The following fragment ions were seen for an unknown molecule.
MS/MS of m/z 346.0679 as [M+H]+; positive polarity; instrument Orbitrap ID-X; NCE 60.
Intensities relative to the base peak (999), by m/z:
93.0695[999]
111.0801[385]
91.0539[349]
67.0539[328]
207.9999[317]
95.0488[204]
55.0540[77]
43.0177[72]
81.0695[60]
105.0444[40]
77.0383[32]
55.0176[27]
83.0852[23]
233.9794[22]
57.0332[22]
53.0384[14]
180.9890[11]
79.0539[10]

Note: [M+H]+ assumed; M = 346.0679 - 1.0073 = 345.0606 Da.
At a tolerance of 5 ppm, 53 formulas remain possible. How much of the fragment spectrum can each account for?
C16H15N3O2S2 +0.2 ppm, 100%
C12H12FN3O8 -0.6 ppm, 100%
C15H11N3O7 +2.7 ppm, 100%
Tie-break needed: C16H15N3O2S2 = C15H11N3O7 on fragment coverage. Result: C16H15N3O2S2 (+0.2 ppm, RDBE 11).
What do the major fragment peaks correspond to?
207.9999 C8H6N3S2+, loss of C8H10O2
111.0801 C7H11O+, loss of C9H5N3OS2
93.0695 C7H9+, loss of C9H7N3O2S2
91.0539 C7H7+, loss of C9H9N3O2S2
67.0539 C5H7+, loss of C11H9N3O2S2
In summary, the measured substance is O=C(Nc1nc2ccc3scnc3c2s1)C1OCC2CCCC21, of composition C16H15N3O2S2.
